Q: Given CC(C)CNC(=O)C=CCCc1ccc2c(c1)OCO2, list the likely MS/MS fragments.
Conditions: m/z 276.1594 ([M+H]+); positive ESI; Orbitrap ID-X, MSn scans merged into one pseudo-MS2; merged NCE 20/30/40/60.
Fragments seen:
- 51.0229 | 55
- 77.0385 | 37
- 79.0542 | 11
- 95.0491 | 14
- 105.0335 | 12
- 135.0440 | 100
- 276.1598 | 45
